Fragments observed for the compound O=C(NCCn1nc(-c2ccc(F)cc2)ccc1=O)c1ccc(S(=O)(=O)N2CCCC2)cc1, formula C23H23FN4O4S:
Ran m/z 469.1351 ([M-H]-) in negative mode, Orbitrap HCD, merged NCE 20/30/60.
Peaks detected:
  121.040=11 [C6H5N2O-]
  163.038=5 [C7H5N3O2-]
  175.043=2
  189.046=100
  239.069=8 [C13H9N3O2-]
  242.129=3
  253.064=5 [C11H13N2O3S-]
  254.092=26
  401.161=50
  469.134=3 [C23H22FN4O4S-]
